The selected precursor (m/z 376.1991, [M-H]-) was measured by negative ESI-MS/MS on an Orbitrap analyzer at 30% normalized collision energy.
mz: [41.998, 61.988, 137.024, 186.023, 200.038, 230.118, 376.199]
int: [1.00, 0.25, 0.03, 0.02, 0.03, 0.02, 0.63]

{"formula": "C18H27N5O4", "fragments": "41.998 CNO-", "diagnostic_ions": "41.998 = cyanate", "smiles": "O=C(C1CCN(C(=O)N2CCCC2)CC1)N1CCC(c2n[nH]c(=O)o2)CC1"}
